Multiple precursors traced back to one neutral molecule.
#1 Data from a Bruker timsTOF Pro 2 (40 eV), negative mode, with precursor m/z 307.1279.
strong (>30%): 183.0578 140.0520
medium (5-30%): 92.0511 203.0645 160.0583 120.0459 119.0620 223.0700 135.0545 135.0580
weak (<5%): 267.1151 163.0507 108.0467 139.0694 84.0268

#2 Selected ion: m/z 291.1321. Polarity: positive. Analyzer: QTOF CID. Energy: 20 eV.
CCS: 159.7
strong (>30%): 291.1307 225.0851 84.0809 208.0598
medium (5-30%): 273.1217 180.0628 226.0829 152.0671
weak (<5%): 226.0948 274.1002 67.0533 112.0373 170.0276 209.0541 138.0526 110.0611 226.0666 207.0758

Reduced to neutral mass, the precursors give 308.1352 from 307.1279 as [M-H]-, 308.1354 from 291.1321 as [M+H-H2O]+.
formula: C13H19F3N2O3
fragments: from the [M-H]- precursor, 183.0578 C8H8FN2O2-; 160.0583 C7H8F2NO-; 140.0520 C7H7FNO-; 120.0459 C7H6NO-; 92.0511 C6H6N-
smiles: CC1(O)CC(NC(=O)C2CCCN(CC(F)(F)F)C2=O)C1
